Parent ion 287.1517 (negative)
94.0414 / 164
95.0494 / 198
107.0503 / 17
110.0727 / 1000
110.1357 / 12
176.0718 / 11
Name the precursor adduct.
[M-H]-
Neutral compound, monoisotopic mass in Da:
288.1586
Which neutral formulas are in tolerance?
C15H20N4O2 (+1.2 ppm), C12H21FN4O3 (-2.7 ppm), C10H21ClN8 (+4.2 ppm); 15 CHNOPSFCl formulas within 10 ppm
Give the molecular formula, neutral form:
C15H20N4O2
What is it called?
2-hydroxy-3-methyl-N-{2-[3-(propan-2-yl)-4H-1,2,4-triazol-4-yl]ethyl}benzamide
Top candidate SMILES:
Cc1cccc(C(=O)NCCn2cnnc2C(C)C)c1O
Instrument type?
Bruker timsTOF Pro 2
Which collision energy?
40 eV
CCS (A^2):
174.0
